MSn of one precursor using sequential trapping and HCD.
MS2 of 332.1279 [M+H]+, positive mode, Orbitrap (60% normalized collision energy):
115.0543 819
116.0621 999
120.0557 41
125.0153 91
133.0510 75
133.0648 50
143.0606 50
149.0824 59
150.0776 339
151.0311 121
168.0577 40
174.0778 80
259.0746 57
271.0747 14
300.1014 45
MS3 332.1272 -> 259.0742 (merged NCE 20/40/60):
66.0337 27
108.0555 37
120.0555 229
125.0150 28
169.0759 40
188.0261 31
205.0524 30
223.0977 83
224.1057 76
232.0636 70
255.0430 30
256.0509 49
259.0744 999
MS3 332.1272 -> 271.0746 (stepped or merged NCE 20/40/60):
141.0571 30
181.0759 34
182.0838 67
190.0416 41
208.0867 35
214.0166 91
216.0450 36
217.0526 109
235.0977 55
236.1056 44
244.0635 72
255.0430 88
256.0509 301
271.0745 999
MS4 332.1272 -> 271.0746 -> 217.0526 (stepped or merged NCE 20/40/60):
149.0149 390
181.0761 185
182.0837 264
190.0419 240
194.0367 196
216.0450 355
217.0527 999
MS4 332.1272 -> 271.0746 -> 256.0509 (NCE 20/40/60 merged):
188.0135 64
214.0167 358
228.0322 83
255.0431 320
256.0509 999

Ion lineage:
C16H19ClN5O+ -(C2H7NO)-> C14H12ClN4+ -(C2H2N2)-> C12H10ClN2+
C16H19ClN5O+ -(C2H7NO)-> C14H12ClN4+ -(CH3)-> C13H9ClN4+
Neutral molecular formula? C16H18ClN5O. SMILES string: C(Nc1ncnc2c1cnn2C)C(C)(OC)c1cccc(Cl)c1.
